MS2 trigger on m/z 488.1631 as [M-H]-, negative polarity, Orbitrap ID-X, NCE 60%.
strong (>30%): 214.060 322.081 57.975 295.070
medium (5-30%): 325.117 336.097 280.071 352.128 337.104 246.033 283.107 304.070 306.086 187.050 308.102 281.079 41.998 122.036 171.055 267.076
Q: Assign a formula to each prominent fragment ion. 352.128 C19H18N3O4-; 336.097 C18H14N3O4-; 322.081 C17H12N3O4-; 304.070 C17H10N3O3-; 295.070 C16H11N2O4-; 280.071 C15H10N3O3-; 246.033 C11H8N3O2S-; 214.060 C11H8N3O2-
Any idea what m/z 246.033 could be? C11H8N3O2S-
Mass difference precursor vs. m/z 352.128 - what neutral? C8H8S
So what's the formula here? C27H27N3O4S
Determine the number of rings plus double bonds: 16
2D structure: COc1ccc(C2C3=C(CCCC3=O)Nc3[nH]c(SCc4ccc(C)cc4)nc(=O)c32)cc1OC
